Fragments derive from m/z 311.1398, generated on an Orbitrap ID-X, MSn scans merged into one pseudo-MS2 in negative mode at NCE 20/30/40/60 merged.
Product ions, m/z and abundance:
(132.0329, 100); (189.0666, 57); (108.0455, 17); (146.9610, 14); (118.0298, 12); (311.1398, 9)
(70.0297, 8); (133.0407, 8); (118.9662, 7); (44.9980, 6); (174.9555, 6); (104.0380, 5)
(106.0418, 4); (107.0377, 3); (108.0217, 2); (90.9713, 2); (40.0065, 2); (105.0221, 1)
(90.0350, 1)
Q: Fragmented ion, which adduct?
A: [M-H]-
Q: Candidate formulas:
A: C18H20N2O3 (-1.0 ppm), C9H22FN6O3P (-1.4 ppm), C11H20N8OS (-3.2 ppm), C11H26ClN4O2P (-3.6 ppm); 19 CHNOPSFCl formulas within 5 ppm
Q: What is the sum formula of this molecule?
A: C18H20N2O3
Q: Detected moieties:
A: alcohol; methoxy; benzene ring
Q: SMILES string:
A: COc1ccc(CC(C)(O)CNc2nc3ccccc3o2)cc1
